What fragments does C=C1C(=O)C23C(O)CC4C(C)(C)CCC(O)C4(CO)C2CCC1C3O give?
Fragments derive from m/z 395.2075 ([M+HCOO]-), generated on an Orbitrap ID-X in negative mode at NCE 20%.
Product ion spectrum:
44.998 100 | 331.190 15 | 349.200 18 | 395.206 44
